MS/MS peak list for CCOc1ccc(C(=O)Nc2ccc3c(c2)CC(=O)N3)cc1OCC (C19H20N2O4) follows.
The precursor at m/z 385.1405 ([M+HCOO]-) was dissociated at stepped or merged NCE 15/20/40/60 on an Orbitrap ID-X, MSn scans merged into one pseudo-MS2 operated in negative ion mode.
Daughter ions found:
{peak 44.9979 0.042; peak 105.0223 0.047; peak 146.0489 0.094 C8H6N2O-; peak 173.0360 0.095 C9H5N2O2-; peak 280.0494 0.021 C15H8N2O4-; peak 281.0572 0.170 C15H9N2O4-; peak 295.0728 0.034 C16H11N2O4-; peak 309.0884 0.022 C17H13N2O4-; peak 310.0959 0.141 C17H14N2O4-; peak 339.1348 1.000 C19H19N2O4-}
